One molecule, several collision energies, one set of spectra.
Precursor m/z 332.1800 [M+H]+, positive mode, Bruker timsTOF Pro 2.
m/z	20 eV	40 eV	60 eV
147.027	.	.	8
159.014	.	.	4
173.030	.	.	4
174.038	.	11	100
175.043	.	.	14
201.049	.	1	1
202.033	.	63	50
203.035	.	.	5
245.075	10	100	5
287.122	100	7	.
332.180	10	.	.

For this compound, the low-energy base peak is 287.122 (C16H19N2OS+) and the high-energy base peak is 174.038 (C10H8NS+).
1. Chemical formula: C18H25N3OS
2. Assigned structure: Cc1csc(-c2ccc(C(=O)N(CCN(C)C)C(C)C)cc2)n1
3. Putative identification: N-[2-(dimethylamino)ethyl]-4-(4-methyl-1,3-thiazol-2-yl)-N-(propan-2-yl)benzamide
